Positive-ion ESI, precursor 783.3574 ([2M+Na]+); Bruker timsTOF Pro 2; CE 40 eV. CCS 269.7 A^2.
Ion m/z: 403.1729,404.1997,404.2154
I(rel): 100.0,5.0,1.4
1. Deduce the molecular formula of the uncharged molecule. C21H24N4O3
2. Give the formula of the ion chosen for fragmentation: C42H48N8NaO6+
